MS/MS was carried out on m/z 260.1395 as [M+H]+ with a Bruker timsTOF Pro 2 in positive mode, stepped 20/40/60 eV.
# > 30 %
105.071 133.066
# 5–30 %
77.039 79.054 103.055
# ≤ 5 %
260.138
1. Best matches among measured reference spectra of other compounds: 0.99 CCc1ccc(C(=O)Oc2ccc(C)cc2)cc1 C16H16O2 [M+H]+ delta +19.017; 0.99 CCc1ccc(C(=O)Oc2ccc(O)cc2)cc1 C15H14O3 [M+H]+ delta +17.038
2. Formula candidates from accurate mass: C14H17N3O2 (+0.6 ppm), C9H20F3N3S (-3.0 ppm), C8H19F2N3O4 (-8.3 ppm); 12 CHNOPSFCl formulas within 10 ppm
3. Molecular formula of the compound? C14H17N3O2
4. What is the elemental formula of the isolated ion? C14H18N3O2+
5. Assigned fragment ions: 133.066 C9H9O+; 105.071 C8H9+; 77.039 C6H5+
6. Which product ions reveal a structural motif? 77.039 = phenyl
7. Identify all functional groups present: amide, benzene ring
8. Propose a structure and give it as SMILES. Cc1cc(C)cc(C(=O)NCC(C)c2ncon2)c1
